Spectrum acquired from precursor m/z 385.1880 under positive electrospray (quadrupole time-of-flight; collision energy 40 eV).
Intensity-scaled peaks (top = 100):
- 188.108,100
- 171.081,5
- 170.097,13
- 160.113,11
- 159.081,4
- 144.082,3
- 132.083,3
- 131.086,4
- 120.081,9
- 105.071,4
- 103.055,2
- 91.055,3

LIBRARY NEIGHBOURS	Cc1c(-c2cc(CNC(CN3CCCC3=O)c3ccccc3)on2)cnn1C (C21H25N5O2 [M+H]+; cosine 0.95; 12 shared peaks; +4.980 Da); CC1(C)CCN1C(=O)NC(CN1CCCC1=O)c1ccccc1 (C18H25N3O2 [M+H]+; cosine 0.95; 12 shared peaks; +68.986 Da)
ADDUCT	[M+H]+
CANDIDATE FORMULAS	C20H24N4O4 (+2.5 ppm), C18H26F2N4OS (+3.1 ppm), C17H30F2O5S (+6.6 ppm); 82 CHNOPSFCl formulas within 10 ppm
FORMULA	C20H24N4O4
FRAGMENTS	188.108 C12H14NO+; 171.081 C12H11O+; 170.097 C12H12N+; 160.113 C11H14N+; 159.081 C11H11O+; 131.086 C10H11+; 120.081 C8H10N+; 105.071 C8H9+
SMILES	COCCn1nc(C(=O)NC(CN2CCCC2=O)c2ccccc2)ccc1=O
